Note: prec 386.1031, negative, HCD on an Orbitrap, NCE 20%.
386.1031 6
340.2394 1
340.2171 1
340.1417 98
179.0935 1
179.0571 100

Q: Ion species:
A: [M-H]-
Q: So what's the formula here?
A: C18H18ClN5O3
